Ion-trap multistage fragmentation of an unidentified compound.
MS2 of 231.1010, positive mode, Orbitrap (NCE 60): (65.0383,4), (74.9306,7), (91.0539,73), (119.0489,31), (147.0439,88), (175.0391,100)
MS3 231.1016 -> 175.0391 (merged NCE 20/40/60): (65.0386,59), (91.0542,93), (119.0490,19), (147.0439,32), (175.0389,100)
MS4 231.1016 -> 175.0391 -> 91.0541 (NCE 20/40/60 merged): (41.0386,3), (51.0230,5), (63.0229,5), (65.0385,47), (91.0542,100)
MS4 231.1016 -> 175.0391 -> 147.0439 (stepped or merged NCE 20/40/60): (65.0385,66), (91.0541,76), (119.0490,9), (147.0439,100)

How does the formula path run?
C14H15O3+ -(C4H8)-> C10H7O3+ -(CO)-> C9H7O2+
- Adduct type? [M+H]+
- Determine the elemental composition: C14H14O3
- Which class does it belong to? Phenylpropanoids and polyketides > Coumarins and derivatives
- Inferred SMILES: CC1(C)CCc2c(ccc3ccc(=O)oc23)O1
- Identified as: Dihydroseselin
